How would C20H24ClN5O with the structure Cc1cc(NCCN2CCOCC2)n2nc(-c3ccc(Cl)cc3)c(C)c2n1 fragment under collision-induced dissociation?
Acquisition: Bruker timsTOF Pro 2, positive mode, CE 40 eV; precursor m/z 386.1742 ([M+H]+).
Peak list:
[84.081,33] C5H10N+ | [114.092,1000] C6H12NO+ | [258.080,23] C14H13ClN3+ | [299.106,70] C16H16ClN4+
CCS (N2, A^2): 197.1
